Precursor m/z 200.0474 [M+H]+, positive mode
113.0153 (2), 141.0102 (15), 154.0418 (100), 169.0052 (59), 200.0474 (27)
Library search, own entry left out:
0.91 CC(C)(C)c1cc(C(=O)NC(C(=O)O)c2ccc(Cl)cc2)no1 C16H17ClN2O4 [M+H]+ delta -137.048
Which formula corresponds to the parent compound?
C9H10ClNO2
Which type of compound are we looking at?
Carboxylic acids and derivatives
Give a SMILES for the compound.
CNC(C(=O)O)c1ccccc1Cl
Instrument:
Orbitrap ID-X
CE:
NCE 20
